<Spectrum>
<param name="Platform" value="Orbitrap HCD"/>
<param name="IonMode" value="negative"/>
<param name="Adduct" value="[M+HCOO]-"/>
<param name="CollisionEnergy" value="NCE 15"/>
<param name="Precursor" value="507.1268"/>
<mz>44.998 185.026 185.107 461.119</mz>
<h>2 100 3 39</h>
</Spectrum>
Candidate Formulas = C22H26N2O5S2 (+0.6 ppm), C22H24ClFN4O2S (-1.4 ppm), C19H19FN6O7 (-2.9 ppm); 174 CHNOPSFCl formulas within 5 ppm
Formula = C22H26N2O5S2
Precursor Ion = C23H27N2O7S2-
Smiles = c1ccc2c(CCNC3CS(=O)(=O)CC3S(=O)(=O)c3ccc(OC)c(C)c3)c[nH]c2c1
